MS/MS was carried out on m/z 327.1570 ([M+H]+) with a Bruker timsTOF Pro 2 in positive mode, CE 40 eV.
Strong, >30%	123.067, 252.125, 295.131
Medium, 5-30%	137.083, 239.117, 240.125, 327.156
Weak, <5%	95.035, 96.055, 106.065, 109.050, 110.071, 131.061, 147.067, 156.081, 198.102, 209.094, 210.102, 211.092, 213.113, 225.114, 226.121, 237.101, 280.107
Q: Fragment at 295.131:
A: C15H15N6O+
Q: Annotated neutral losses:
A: CH4O (methanol) to 295.131
Q: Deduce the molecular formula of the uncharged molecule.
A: C16H18N6O2
Q: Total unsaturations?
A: 11
Q: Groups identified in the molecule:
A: methoxy; aniline nitrogen; carbamate; benzene ring; pyrimidine
Q: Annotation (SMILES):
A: CCc1cc(Nc2ccc(CNC(=O)OC)cc2)n2ncnc2n1
